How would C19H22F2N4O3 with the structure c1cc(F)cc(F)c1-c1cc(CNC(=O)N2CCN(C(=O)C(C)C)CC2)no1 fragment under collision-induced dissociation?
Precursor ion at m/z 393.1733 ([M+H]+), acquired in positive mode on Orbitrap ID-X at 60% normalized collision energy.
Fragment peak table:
- m/z=41.0384 | relInt=6.4 | assignment=C3H5+
- m/z=43.0541 | relInt=8.1 | assignment=C3H7+
- m/z=44.0493 | relInt=6.5 | assignment=C2H6N+
- m/z=70.0648 | relInt=8.4 | assignment=C4H8N+
- m/z=71.0600 | relInt=6.6 | assignment=C3H7N2+
- m/z=87.0913 | relInt=100.0 | assignment=C4H11N2+
- m/z=113.0705 | relInt=26.3 | assignment=C5H9N2O+
- m/z=141.0142 | relInt=17.3
- m/z=166.0459 | relInt=3.4 | assignment=C9H6F2N+
